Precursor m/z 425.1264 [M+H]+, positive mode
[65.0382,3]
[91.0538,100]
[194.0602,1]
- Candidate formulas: C22H21FN4S2 (-0.1 ppm), C23H21ClN2O4 (+0.3 ppm), C20H25Cl2F3O2 (+1.8 ppm), C14H20N10O2S2 (-4.9 ppm); 115 CHNOPSFCl formulas within 5 ppm
- Formula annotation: C23H21ClN2O4
- Precursor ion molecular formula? C23H22ClN2O4+
- Assign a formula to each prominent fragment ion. 91.0538 C7H7+
- What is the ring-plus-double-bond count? 14
- Propose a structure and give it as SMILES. O=C(c1cc(=O)c(OCc2ccccc2)co1)N1CCN(c2cccc(Cl)c2)CC1
- MS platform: Orbitrap ID-X
- Which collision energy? NCE 60%
